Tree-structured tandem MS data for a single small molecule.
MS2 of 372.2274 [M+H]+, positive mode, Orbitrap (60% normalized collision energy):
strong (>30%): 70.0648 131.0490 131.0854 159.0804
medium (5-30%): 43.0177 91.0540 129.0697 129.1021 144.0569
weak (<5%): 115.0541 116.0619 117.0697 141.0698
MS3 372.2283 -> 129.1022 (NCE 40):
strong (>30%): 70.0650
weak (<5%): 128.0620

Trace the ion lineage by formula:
C21H30N3O3+ -(C15H17NO2)-> C6H13N2O+
Question: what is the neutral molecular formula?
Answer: C21H29N3O3
Question: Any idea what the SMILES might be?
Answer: CCc1oc2ccccc2c1CN(C)C(=O)C1CCCN1C(=O)NC(C)C
